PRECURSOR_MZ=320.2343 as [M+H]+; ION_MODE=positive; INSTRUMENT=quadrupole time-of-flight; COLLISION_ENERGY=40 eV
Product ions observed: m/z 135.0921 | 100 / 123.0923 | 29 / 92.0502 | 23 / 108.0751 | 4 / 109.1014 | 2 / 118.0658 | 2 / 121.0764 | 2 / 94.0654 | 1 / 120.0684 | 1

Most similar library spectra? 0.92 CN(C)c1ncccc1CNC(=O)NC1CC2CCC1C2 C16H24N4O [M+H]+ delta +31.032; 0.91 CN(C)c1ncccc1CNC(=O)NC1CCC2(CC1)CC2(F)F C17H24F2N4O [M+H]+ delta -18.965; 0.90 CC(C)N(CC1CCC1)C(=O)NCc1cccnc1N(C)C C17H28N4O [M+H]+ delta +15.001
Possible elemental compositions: C11H29N9S (+1.1 ppm), C17H34ClNO2 (-2.5 ppm), C18H29N3O2 (+3.3 ppm), C13H30ClN7 (+6.0 ppm), C11H26FN9O (+8.1 ppm); 10 CHNOPSFCl formulas within 10 ppm
Identify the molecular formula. C18H29N3O2
Putative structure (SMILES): CC(C)C1CC(CC(=O)NCc2cccnc2N(C)C)CCO1
